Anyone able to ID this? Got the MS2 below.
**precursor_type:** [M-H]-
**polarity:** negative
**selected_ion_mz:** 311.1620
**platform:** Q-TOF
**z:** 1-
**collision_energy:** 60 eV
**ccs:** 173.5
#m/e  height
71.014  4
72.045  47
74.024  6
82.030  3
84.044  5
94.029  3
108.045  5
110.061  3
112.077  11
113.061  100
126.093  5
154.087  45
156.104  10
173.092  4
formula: C15H24N2O5
smiles: C(C1CN(C(=O)C2CC(C)C2)CCO1)N(CC(=O)O)C(C)=O
